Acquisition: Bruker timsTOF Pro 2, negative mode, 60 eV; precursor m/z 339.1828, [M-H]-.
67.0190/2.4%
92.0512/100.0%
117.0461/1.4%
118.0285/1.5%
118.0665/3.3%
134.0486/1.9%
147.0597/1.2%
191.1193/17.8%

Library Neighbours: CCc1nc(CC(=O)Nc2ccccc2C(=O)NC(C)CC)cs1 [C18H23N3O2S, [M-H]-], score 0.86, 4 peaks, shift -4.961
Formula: C19H24N4O2
Fragments: 191.1193 C11H15N2O-; 118.0665 C8H8N-; 92.0512 C6H6N-
Smiles: CCC(C)NC(=O)c1ccc(NC(=O)C2CCn3cncc3C2)cc1
